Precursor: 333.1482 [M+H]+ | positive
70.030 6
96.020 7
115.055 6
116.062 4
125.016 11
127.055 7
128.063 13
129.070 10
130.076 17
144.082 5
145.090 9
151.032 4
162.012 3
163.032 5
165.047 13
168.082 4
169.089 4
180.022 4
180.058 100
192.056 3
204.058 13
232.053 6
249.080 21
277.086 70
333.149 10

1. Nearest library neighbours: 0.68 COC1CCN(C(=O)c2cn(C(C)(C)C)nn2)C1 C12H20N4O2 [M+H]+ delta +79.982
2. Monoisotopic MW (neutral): 332.1404
3. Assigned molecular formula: C17H21ClN4O
4. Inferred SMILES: CC(C)(C)n1cc(C(=O)N2CCC(c3ccc(Cl)cc3)C2)nn1
5. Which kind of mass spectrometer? Bruker timsTOF Pro 2
6. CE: stepped 20/40/60 eV
7. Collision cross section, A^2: 185.7
